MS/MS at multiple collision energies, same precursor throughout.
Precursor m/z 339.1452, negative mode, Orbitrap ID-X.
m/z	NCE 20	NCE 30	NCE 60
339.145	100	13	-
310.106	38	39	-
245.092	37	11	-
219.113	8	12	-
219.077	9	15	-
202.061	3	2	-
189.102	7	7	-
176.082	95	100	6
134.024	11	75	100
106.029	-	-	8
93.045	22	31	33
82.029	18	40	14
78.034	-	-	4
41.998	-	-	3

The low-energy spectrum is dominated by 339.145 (C18H19N4O3-), the high-energy spectrum by 134.024 (C7H4NO2-).
ADDUCT: [M-H]-
FRAGMENTS: 310.106 C16H14N4O3-; 245.092 C13H13N2O3-; 219.113 C12H15N2O2-; 219.077 C11H11N2O3-; 176.082 C9H10N3O-; 134.024 C7H4NO2-; 93.045 C5H5N2-; 82.029 C4H4NO-
FORMULA: C18H20N4O3
SMILES: CCOc1ccc(NC(=O)N2CCN(c3cccnc3)C(=O)C2)cc1
